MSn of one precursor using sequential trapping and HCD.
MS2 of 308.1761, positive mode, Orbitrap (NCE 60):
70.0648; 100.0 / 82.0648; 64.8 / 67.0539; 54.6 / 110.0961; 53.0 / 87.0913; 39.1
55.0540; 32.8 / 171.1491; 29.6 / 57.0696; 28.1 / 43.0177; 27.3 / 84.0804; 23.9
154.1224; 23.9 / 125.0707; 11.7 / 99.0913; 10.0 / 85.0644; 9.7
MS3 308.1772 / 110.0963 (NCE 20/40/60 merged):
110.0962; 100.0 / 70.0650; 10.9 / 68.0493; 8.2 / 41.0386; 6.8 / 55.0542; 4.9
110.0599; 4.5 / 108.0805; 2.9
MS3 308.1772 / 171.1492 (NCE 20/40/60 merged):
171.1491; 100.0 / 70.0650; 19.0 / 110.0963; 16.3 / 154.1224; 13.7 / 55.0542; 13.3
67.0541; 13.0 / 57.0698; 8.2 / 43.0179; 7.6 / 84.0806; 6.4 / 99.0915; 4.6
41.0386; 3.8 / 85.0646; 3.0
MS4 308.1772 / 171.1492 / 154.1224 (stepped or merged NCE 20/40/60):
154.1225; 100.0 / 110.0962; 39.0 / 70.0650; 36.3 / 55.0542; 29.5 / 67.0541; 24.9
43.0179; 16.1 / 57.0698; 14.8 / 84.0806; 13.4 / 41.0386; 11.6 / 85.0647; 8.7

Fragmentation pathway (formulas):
C16H23FN3O2+, minus C9H11FN2O2 gives C7H12N+
C16H23FN3O2+, minus C7H4FNO gives C9H19N2O+, minus H3N gives C9H16NO+
Give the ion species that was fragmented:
[M+H]+
Formula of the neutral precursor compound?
C16H22FN3O2
Identify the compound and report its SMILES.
O=C(Nc1ccccc1F)NC1CCN(C2CCOCC2)C1
Chemical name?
1-(2-Fluorophenyl)-3-[1-(oxan-4-yl)pyrrolidin-3-yl]urea
